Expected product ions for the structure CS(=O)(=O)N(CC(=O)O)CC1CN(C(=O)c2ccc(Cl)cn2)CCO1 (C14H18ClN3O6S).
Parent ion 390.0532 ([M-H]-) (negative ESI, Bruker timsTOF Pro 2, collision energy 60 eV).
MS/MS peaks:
strong (>30%): 63.9627 [O2S-] 78.9867 [CH3O2S-]
medium (5-30%): 92.9880 93.9970 [CH4NO2S-] 108.0118 [C2H6NO2S-] 111.9952 [C5H3ClN-] 122.0244 133.0395 [C7H5N2O-] 169.0178
weak (<5%): 74.0262 [C2H4NO2-] 86.0253 [C3H4NO2-] 147.0571 [C8H7N2O-] 155.9848 181.0167 [C8H6ClN2O-] 197.0138
Collision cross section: 179.9
